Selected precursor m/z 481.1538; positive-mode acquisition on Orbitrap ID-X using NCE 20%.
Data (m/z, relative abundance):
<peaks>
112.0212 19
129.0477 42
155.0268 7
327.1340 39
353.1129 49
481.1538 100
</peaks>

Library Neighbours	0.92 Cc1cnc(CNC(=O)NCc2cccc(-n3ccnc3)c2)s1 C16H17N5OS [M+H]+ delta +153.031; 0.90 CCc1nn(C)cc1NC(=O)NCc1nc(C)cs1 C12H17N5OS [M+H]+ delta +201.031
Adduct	[M+H]+
Formula	C24H24N4O5S
Precursor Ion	C24H25N4O5S+
Groups	methoxy, urea, benzene ring, pyridine, thiazole
Smiles	COc1cc(Oc2ccnc3cc(OC)c(OC)cc23)ccc1NC(=O)NC(C)c1nccs1
